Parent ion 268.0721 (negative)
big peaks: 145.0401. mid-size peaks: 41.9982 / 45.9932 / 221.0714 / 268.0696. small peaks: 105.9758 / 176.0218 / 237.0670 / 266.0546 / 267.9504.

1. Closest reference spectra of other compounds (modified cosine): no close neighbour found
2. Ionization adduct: [M-H]-
3. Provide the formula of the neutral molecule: C14H11N3O3
4. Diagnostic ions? 41.9982 = cyanate
5. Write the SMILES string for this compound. O=C1NC(c2ccc([N+](=O)[O-])cc2)Nc2ccccc21
6. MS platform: Orbitrap ID-X
7. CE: merged NCE 15/20/60
